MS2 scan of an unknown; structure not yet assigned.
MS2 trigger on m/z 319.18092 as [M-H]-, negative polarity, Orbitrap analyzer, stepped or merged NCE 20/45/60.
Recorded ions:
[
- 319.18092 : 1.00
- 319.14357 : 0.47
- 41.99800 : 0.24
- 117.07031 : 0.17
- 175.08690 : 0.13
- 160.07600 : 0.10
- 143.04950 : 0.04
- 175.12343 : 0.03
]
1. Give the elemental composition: C21H24N2O
2. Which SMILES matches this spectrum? CC(C)CC(=NNC(=O)C1CC1c1ccccc1)c1ccccc1
3. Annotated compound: N'-(3-methyl-1-phenylbutylidene)-2-phenylcyclopropanecarbohydrazide
